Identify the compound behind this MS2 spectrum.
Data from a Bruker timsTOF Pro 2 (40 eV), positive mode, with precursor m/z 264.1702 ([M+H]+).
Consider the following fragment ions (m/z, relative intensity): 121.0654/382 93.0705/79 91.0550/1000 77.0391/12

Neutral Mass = 263.1634
Precursor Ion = C14H22N3O2+
Fragments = 121.0654 C8H9O+, 93.0705 C7H9+, 91.0550 C7H7+
Diagnostic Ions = 91.0550 = benzyl/tropylium
Formula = C14H21N3O2
Rdbe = 6
Groups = methoxy, tertiary amine, urea, benzene ring, piperazine
Smiles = CNC(=O)N1CCN(Cc2ccccc2OC)CC1
Name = 4-[(2-methoxyphenyl)methyl]-N-methylpiperazine-1-carboxamide
